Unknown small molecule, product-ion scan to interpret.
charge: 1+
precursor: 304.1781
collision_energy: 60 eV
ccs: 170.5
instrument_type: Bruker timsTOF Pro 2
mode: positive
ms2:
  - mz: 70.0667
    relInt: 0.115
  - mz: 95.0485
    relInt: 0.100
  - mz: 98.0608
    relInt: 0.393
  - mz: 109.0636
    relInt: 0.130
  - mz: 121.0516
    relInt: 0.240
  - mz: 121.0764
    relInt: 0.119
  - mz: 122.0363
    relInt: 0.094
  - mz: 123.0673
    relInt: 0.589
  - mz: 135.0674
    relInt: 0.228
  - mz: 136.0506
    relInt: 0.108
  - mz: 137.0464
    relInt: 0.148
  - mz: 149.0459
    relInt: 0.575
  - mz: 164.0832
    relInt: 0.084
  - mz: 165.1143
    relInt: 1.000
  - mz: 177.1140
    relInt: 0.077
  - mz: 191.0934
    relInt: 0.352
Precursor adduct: [M+H]+. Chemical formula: C15H21N5O2. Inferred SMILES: CC(=O)N1CCC(C(=O)Nc2cncnc2N2CCCC2)C1.
